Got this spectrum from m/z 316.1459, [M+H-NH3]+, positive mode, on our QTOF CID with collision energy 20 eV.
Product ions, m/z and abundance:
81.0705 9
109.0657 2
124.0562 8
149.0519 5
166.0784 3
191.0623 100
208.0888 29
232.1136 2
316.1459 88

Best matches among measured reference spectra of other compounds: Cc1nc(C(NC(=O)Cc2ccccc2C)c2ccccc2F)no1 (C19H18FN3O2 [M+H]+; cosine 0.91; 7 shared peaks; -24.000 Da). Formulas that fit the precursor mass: C17H21FN4O2 (+1.0 ppm), C20H20N4O (+4.4 ppm), C12H24N6O3S (+6.4 ppm), C14H25FN4O2S (-9.2 ppm); 41 CHNOPSFCl formulas within 10 ppm. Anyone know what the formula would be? C17H21FN4O2. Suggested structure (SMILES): Cc1nc(C(NC(=O)C2CCCC(N)C2)c2ccccc2F)no1.
